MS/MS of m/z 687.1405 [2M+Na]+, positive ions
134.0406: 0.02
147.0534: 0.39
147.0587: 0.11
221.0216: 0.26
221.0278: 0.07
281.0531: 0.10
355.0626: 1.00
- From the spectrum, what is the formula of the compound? C15H13FN4O2S
- Which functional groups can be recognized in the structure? lactam; nitrile; thioether; benzene ring; aryl fluoride
- Annotation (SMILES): C1CC(=O)N(Cc2nnc(SCc3ccc(F)cc3C#N)o2)C1
- Instrument: Bruker timsTOF Pro 2
- Collision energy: 60 eV
- Collision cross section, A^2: 240.2
